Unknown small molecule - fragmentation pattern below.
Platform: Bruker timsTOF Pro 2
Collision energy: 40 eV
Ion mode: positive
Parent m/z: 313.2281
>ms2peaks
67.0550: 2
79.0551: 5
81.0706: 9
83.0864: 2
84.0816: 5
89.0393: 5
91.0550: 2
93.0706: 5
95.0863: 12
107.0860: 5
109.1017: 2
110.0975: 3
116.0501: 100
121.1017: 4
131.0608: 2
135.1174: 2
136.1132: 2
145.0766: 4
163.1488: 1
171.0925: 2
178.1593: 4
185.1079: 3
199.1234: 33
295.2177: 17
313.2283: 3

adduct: [M+H]+
neutral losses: H2O (water) to 295.2177
formula: C20H28N2O
name: 4-{[2-(2-hydroxy-5-methylcyclohexyl)piperidin-1-yl]methyl}benzonitrile
smiles: CC1CCC(O)C(C2CCCCN2Cc2ccc(C#N)cc2)C1
